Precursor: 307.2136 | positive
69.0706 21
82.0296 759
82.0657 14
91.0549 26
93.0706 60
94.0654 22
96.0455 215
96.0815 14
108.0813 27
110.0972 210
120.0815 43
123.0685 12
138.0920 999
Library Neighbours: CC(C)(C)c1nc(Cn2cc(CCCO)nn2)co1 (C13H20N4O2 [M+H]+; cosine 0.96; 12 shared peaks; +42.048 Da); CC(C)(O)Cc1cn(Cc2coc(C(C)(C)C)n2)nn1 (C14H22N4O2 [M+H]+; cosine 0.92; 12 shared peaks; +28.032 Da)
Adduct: [M+H]+
Neutral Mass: 306.2056
Candidate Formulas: C16H26N4O2 (+2.4 ppm), C14H31N2O3P (-3.0 ppm), C15H31ClN2O2 (-3.5 ppm), C11H27ClN8 (+5.2 ppm), C9H23FN10O (+7.5 ppm); 11 CHNOPSFCl formulas within 10 ppm
Formula: C16H26N4O2
Fragments: 138.0920 C8H12NO+; 110.0972 C7H12N+; 82.0296 C4H4NO+
Smiles: CC(C)(C)c1nc(Cn2cc(CC(O)C(C)(C)C)nn2)co1
Instrument: Bruker timsTOF Pro 2
Collision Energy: 40 eV
Ccs: 182.4
